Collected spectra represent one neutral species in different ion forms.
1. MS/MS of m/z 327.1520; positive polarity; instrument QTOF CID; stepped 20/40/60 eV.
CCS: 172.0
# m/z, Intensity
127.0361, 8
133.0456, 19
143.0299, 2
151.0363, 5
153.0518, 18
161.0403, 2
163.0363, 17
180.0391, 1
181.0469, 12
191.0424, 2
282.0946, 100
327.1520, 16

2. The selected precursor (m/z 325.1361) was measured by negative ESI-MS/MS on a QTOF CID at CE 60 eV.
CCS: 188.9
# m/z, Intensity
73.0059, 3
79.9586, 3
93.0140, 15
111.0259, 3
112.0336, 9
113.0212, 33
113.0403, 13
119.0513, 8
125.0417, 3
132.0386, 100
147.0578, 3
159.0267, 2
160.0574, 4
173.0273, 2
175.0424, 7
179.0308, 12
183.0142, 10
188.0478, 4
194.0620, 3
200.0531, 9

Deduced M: 326.1447 from 327.1520 as [M+H]+; 326.1434 from 325.1361 as [M-H]-.
FORMULA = C16H20F2N2O3
FRAGMENTS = from the [M-H]- precursor, 179.0308 C10H5F2O-, 132.0386 C9H5F-, 113.0212 C6H3F2-, 93.0140 C6H2F-
SMILES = C1C(C(=O)N(CCN(C)C)CC(=O)O)C1c1cccc(F)c1F
